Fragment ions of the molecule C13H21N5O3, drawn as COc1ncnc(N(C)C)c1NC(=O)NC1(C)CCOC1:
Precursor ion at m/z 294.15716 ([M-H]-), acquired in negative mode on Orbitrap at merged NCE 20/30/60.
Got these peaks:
large: 137.04622 [C5H5N4O-] / 152.06988 [C6H8N4O-] / 167.09373 [C7H11N4O-]
medium: 122.03542 [C5H4N3O-] / 123.04319 [C5H5N3O-] / 294.15732 [C13H20N5O3-]
small: 110.03523 / 138.03059 / 262.13104 [C12H16N5O2-]
